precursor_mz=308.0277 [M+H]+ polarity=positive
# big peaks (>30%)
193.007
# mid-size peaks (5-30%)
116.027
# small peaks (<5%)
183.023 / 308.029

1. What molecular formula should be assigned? C11H9N5O2S2
2. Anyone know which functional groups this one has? amide, thiophene, pyrimidine
3. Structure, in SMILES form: Cc1nnc(NC(=O)Cn2cnc3sccc3c2=O)s1
4. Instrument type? Orbitrap ID-X
5. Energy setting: 15% (normalized)
